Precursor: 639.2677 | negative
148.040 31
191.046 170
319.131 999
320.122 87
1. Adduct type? [2M-H]-
2. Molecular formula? C16H20N2O5
3. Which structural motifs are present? carboxylic acid; amide; lactam; benzene ring
4. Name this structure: 2-ethyl-2-{[(3-oxo-3,4-dihydro-2H-1,4-benzoxazin-7-yl)formamido]methyl}butanoic acid
5. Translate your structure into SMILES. CCC(CC)(CNC(=O)c1ccc2c(c1)OCC(=O)N2)C(=O)O
6. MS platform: Bruker timsTOF Pro 2
7. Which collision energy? 20/40/60 eV combined
8. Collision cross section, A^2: 235.3
